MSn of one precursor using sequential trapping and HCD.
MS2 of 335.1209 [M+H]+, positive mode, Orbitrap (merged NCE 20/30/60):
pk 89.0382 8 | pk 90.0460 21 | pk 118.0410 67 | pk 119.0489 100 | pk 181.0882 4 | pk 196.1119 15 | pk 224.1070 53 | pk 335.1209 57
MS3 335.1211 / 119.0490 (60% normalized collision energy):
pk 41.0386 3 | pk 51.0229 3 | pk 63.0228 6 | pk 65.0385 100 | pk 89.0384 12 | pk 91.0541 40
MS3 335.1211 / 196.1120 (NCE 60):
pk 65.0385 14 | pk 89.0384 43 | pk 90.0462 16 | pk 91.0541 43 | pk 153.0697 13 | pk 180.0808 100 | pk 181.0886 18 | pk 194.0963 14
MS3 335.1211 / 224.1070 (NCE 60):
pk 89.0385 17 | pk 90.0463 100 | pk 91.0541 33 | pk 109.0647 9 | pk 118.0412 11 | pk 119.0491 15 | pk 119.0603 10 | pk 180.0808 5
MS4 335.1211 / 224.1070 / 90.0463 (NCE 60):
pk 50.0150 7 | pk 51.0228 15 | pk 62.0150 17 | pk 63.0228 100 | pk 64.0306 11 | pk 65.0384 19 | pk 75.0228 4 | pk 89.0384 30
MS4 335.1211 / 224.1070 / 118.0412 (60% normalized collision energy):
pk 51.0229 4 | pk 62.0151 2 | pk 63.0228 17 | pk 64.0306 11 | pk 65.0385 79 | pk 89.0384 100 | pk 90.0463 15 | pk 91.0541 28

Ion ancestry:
C20H19N2OS+, minus C12H12N2S gives C8H7O+
C20H19N2OS+, minus C6H5NOS gives C14H14N+
C20H19N2OS+, minus C5H5NS gives C15H14NO+, minus C8H8NO gives C7H6+
C20H19N2OS+, minus C5H5NS gives C15H14NO+, minus C7H8N gives C8H6O+
FORMULA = C20H18N2OS
SMILES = c1cc(NC(=O)c2ccc(CSc3ccccn3)cc2)ccc1C
